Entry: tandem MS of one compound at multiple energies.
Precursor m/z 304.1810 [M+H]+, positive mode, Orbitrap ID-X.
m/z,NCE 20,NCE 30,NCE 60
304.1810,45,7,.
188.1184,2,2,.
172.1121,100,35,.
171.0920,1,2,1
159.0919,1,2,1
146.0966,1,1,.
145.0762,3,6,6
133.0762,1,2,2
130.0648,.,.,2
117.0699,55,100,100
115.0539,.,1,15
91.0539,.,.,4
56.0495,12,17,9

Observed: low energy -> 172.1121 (C12H14N+) base peak; high energy -> 117.0699 (C9H9+) base peak.
For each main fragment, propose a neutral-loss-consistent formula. 172.1121 C12H14N+, 117.0699 C9H9+, 115.0539 C9H7+, 56.0495 C3H6N+. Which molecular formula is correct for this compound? C20H21N3. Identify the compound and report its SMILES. Cc1nc2ccccc2n1C1CN(C2Cc3ccccc3C2)C1.
